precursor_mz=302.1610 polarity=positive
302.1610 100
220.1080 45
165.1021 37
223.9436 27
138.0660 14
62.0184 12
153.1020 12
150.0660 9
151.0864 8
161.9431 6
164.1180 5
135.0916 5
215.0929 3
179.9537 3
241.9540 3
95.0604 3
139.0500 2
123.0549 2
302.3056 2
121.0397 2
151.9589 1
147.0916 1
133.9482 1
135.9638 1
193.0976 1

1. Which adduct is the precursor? [M+H]+
2. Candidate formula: C15H19N5O2
3. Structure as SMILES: Cc1nnccc1C(=O)NCC1(c2cnn(C)c2)CCCO1
4. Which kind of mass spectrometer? Orbitrap ID-X
5. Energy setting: NCE 20
